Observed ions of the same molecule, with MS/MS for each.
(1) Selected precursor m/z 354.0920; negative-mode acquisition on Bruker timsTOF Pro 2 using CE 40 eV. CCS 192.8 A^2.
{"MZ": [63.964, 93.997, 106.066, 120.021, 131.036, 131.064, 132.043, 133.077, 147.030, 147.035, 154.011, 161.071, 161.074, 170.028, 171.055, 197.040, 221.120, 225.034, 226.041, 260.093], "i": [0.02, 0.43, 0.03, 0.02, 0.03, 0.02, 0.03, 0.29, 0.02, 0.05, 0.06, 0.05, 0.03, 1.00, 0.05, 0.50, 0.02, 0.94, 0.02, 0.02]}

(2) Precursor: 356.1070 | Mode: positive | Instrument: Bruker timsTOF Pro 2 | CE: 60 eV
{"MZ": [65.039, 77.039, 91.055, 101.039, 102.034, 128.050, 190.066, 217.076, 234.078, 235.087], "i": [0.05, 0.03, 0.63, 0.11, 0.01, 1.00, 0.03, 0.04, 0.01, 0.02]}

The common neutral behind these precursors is 355.0993 from 354.0920 as [M-H]-, 355.0997 from 356.1070 as [M+H]+.
{"formula": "C18H17N3O3S", "fragments": "from the [M-H]- precursor, 225.034 C9H9N2O3S-, 171.055 C10H7N2O-, 170.028 C7H8NO2S-, 131.036 C8H5NO-, 93.997 CH4NO2S-", "smiles": "CNS(=O)(=O)c1cccc(CNC(=O)c2ccc3ccccc3n2)c1"}
